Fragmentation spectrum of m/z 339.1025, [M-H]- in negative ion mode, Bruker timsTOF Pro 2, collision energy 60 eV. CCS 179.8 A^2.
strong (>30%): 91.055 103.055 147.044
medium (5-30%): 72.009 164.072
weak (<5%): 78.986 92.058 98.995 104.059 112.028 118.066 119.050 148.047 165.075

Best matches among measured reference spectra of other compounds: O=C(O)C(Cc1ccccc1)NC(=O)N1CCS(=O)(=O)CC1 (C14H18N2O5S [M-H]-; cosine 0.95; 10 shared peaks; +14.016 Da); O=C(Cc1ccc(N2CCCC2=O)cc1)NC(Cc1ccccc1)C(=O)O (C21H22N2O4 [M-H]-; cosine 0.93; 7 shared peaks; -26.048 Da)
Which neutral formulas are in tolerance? C15H20N2O5S (+1.4 ppm), C13H22FO7P (+3.1 ppm), C9H21N6O4PS (+4.5 ppm), C10H18F2N6O3S (-9.2 ppm), C18H22F2S2 (-9.8 ppm); 85 CHNOPSFCl formulas within 10 ppm
Elemental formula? C15H20N2O5S
Enter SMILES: C(=O)(O)C(Cc1ccccc1)NC(=O)N(C)C1CCS(=O)(=O)C1
